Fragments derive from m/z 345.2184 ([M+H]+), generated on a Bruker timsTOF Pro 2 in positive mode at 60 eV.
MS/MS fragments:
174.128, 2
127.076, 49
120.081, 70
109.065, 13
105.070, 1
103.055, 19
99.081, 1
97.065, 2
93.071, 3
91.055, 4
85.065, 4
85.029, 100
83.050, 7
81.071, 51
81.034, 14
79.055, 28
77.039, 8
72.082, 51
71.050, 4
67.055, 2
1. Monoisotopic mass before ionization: 344.2100
2. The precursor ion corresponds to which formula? C20H29N2O3+
3. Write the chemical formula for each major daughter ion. 120.081 C8H10N+; 85.029 C4H5O2+; 72.082 C4H10N+
4. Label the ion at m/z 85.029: C4H5O2+
5. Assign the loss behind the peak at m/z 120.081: C12H19NO3
6. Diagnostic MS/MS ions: 120.081 = phenylalanine immonium; 77.039 = phenyl
7. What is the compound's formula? C20H28N2O3
8. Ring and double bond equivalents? 8
9. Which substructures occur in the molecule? amide, benzene ring, pyrrolidine
10. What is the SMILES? O=C(CCC1CCCO1)NC(Cc1ccccc1)C(=O)N1CCCC1
11. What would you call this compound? N-[1-oxo-3-phenyl-1-(pyrrolidin-1-yl)propan-2-yl]-3-(oxolan-2-yl)propanamide
